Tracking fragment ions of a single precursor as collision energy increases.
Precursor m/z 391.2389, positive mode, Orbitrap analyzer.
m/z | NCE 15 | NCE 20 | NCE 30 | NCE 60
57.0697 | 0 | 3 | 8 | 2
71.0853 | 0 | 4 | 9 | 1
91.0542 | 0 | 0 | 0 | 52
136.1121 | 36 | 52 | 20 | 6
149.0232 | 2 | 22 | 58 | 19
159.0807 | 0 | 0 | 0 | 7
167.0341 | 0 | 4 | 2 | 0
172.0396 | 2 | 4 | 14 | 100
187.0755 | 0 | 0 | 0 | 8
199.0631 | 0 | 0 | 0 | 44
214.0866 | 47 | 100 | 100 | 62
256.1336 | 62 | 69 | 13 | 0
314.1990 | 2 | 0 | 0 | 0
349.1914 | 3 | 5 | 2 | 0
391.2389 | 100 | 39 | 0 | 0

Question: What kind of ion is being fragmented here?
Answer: [M+H]+
Question: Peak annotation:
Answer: 256.1336 C16H18NO2+, 214.0866 C13H12NO2+, 136.1121 C9H14N+, 91.0542 C7H7+
Question: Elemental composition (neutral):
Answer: C25H30N2O2
Question: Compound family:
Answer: Phenylpropanoids and polyketides > Cinnamic acids and derivatives > Hydroxycinnamic acids and derivatives
Question: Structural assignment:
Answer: CC(C)c1cc(C=C(C#N)C(=O)NCCCc2ccccc2)cc(C(C)C)c1O
